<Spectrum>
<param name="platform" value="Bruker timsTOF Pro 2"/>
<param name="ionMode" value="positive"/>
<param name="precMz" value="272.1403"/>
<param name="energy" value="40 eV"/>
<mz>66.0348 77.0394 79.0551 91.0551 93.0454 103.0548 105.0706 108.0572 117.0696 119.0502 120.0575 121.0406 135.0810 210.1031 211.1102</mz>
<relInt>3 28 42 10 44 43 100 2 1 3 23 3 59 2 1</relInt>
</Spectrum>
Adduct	[M+H]+
Formula	C15H17N3O2
Smiles	COc1cccc(CCNC(=O)c2cnc(C)cn2)c1
Name	N-[2-(3-methoxyphenyl)ethyl]-5-methylpyrazine-2-carboxamide
